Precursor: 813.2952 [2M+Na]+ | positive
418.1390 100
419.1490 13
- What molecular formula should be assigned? C18H25N3O5S
- Instrument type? Bruker timsTOF Pro 2
- CE: 20/40/60 eV combined
- CCS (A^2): 286.5
